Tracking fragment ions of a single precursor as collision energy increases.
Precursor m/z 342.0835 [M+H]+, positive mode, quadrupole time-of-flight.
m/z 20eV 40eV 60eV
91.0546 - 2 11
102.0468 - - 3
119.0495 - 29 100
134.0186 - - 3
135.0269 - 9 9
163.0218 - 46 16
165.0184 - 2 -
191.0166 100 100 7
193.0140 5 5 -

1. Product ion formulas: 191.0166 C10H7O2S+, 163.0218 C9H7OS+
2. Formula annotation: C15H19NO4S2
3. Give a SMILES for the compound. CCS(=O)(=O)CC(C)NC(=O)c1ccc(-c2ccc(C)o2)s1
